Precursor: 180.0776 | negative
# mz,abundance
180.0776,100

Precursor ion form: [M-H]-. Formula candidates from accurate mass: C8H11N3O2 (-1.4 ppm). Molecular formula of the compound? C8H11N3O2. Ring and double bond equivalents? 5. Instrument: Orbitrap ID-X. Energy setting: 20% (normalized).
